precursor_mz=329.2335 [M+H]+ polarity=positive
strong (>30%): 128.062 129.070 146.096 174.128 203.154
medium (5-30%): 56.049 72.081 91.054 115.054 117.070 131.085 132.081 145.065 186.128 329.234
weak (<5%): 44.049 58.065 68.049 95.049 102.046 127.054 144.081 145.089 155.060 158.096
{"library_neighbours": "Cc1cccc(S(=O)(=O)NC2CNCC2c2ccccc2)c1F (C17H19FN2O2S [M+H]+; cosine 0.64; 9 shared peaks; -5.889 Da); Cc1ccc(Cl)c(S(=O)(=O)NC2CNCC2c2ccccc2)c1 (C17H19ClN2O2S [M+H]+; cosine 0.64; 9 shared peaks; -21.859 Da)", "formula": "C19H28N4O", "fragments": "203.154 C13H19N2+, 186.128 C13H16N+, 174.128 C12H16N+, 146.096 C10H12N+, 129.070 C10H9+, 128.062 C10H8+, 117.070 C9H9+, 91.054 C7H7+", "diagnostic_ions": "91.054 = benzyl/tropylium", "smiles": "CC(c1nc(C(C)(C)C)no1)N1CC(CN)C(c2ccccc2)C1", "instrument": "Orbitrap ID-X, MSn scans merged into one pseudo-MS2", "collision_energy": "stepped or merged NCE 15/20/30/40/60"}
